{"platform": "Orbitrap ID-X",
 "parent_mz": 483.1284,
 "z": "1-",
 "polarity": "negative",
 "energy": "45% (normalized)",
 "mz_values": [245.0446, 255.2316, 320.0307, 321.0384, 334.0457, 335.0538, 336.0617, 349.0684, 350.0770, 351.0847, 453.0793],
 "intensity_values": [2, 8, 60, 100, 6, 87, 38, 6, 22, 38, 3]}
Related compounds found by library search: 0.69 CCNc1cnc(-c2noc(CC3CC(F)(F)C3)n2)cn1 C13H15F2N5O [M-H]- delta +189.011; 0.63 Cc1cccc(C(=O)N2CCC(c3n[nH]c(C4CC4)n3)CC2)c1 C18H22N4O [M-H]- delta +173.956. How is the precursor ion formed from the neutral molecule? [M-H]-. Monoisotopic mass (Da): 484.1369. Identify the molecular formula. C25H24O10. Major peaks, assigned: 351.0847 C20H15O6-; 335.0538 C19H11O6-; 321.0384 C18H9O6-. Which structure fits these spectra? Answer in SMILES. COc1c(-c2ccc(O)cc2)cc(OC)c2c1oc1cc(O)c(OC3OC(CO)C(O)C3O)cc12.
